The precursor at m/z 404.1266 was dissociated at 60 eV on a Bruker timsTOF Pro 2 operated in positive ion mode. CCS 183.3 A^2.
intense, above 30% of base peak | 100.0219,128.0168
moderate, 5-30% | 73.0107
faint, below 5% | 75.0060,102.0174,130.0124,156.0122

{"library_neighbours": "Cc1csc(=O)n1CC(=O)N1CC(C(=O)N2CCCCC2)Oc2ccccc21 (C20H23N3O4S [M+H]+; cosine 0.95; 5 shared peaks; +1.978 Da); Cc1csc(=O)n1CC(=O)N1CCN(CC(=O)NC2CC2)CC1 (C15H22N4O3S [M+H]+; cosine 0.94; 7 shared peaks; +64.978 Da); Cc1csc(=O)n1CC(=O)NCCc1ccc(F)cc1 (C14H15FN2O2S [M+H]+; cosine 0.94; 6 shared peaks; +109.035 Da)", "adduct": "[M+H]+", "formula": "C19H21N3O5S", "precursor_ion": "C19H22N3O5S+", "smiles": "Cc1csc(=O)n1CC(=O)N1CC(C(=O)N2CCOCC2)Oc2ccccc21"}
